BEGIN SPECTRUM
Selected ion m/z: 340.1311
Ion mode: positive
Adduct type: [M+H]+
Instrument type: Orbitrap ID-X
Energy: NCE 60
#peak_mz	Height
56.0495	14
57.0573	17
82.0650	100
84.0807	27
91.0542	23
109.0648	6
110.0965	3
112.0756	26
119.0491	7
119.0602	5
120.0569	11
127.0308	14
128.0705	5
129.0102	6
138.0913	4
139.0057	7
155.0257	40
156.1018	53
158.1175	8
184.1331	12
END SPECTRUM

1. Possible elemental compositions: C17H22ClNO4 (+0.3 ppm), C18H17F4NO (-2.4 ppm), C13H20F3N3O2S (+2.9 ppm), C14H23ClFNO5 (-3.1 ppm), C18H23ClFNS (+4.3 ppm); 30 CHNOPSFCl formulas within 5 ppm
2. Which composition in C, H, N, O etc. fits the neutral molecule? C17H22ClNO4
3. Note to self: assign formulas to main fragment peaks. 156.1018 C8H14NO2+, 155.0257 C8H8ClO+, 112.0756 C6H10NO+, 91.0542 C7H7+, 84.0807 C5H10N+, 82.0650 C5H8N+, 57.0573 C3H7N+, 56.0495 C3H6N+
4. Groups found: ester, amide, benzene ring, piperidine, aryl chloride
5. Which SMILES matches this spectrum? CCOC(=O)C1CCN(C(=O)C(C)Oc2cccc(Cl)c2)CC1
